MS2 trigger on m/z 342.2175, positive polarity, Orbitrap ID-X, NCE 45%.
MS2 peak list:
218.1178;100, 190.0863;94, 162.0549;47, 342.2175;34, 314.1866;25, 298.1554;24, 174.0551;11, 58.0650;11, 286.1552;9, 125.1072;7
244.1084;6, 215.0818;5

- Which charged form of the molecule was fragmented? [M+H]+
- Which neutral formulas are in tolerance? C20H27N3O2 (-0.3 ppm), C17H31ClF3N (+1.5 ppm), C12H31N5O4S (+1.6 ppm), C15H30F3N3S (-3.0 ppm), C15H27F4N3O (+3.5 ppm); 13 CHNOPSFCl formulas within 5 ppm
- Formula: C20H27N3O2
- What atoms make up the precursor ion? C20H28N3O2+
- Major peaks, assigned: 314.1866 C18H24N3O2+; 218.1178 C13H16NO2+; 190.0863 C11H12NO2+
- Enter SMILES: CCOc1cc2nccc(N3CC4CN(C)CC4C3)c2cc1OCC
